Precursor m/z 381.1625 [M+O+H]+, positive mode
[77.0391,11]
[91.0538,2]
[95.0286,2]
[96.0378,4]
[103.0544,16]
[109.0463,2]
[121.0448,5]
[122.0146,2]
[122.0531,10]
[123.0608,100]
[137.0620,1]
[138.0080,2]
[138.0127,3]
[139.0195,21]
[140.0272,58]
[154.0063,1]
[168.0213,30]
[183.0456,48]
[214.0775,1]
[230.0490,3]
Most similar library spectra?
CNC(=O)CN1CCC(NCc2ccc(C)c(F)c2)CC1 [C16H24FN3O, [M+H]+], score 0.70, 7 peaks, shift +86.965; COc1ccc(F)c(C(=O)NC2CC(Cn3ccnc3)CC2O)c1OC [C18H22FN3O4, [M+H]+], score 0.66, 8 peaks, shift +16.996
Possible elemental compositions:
C19H22F2N2O3 (+1.3 ppm), C16H29ClF4S (-3.2 ppm), C18H27ClF2O3 (-3.8 ppm), C13H23F2N6O2P (+4.1 ppm); 77 CHNOPSFCl formulas within 10 ppm
What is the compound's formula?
C19H22F2N2O3
Do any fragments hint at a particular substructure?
77.0391 = phenyl
rdbe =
9
Annotation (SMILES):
COc1ccc(F)c(C(=O)NCc2ccc(F)c(CN(C)C)c2)c1OC
Instrument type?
Bruker timsTOF Pro 2
Energy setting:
60 eV
CCS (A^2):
182.8
